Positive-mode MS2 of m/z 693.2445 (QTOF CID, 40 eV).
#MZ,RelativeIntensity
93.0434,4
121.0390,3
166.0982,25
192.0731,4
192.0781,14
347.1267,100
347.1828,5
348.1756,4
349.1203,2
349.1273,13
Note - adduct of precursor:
[2M+H]+
Chemical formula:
C17H19ClN4O2
Output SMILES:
CC(NC(=O)Nc1ccnc(C(=O)N(C)C)c1)c1ccc(Cl)cc1
What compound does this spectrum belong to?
4-({[1-(4-chlorophenyl)ethyl]carbamoyl}amino)-N,N-dimethylpyridine-2-carboxamide
